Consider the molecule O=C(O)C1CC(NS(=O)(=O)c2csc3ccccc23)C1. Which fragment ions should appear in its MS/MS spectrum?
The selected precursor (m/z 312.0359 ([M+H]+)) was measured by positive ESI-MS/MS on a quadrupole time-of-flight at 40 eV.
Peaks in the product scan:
tall, 30-100%: m/z 149.006; 133.011; 89.039
medium, 5-30%: m/z 121.011; 135.007; 196.973; 151.001
short, 0-5%: m/z 81.034; 80.050; 71.051; 99.044; 151.005
Collision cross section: 166.2
